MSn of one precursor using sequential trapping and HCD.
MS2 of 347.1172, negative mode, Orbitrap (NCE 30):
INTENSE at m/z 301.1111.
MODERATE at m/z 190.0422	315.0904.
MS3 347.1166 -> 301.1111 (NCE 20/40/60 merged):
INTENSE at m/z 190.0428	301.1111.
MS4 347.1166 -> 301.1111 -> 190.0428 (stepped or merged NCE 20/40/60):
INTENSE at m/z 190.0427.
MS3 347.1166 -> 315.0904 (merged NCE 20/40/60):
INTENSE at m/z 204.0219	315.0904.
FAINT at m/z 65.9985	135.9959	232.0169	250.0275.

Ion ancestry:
C18H20ClN2O3- -(CH2O2)-> C17H18ClN2O- -(C6H9NO)-> C11H9ClN-
C18H20ClN2O3- -(CH4O)-> C17H16ClN2O2-
adduct: [M+HCOO]-
formula: C17H19ClN2O
smiles: Cc1[nH]c(-c2ccc(Cl)cc2)cc1C(=O)NC1CCCC1
